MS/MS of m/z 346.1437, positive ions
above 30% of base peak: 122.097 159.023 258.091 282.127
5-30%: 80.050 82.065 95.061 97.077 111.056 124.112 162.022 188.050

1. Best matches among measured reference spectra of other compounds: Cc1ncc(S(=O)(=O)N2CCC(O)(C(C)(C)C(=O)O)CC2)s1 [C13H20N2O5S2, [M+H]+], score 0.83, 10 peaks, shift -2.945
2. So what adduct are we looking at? [M+H]+
3. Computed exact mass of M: 345.1358
4. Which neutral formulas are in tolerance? C14H23N3O5S (+1.7 ppm), C15H25ClN3O2P (-2.5 ppm), C12H20ClF4N5 (+6.0 ppm), C10H16F5N7O (+8.0 ppm); 63 CHNOPSFCl formulas within 10 ppm
5. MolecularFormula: C14H23N3O5S
6. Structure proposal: Cc1cnn(C)c1S(=O)(=O)N1CCC(O)(C(C)(C)C(=O)O)CC1
7. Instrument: Bruker timsTOF Pro 2
8. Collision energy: 40 eV
9. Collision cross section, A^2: 179.3
